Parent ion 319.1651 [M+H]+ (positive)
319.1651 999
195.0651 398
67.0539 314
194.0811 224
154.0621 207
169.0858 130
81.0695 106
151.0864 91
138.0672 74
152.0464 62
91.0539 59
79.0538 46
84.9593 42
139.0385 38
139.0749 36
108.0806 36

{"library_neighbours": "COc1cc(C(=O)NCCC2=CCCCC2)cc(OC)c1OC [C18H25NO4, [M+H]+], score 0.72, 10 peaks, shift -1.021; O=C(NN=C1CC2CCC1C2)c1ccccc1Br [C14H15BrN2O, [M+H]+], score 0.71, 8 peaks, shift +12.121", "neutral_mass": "318.1580", "formula": "C17H22N2O4", "fragments": "195.0651 C10H11O4+, 194.0811 C10H12NO3+, 169.0858 C9H13O3+, 154.0621 C8H10O3+, 151.0864 C8H11N2O+, 138.0672 C8H10O2+, 81.0695 C6H9+, 67.0539 C5H7+", "smiles": "COc1cc(C(=O)NN=C2CC3CCC2C3)cc(OC)c1OC", "instrument": "Orbitrap ID-X", "collision_energy": "stepped or merged NCE 20/30/60"}
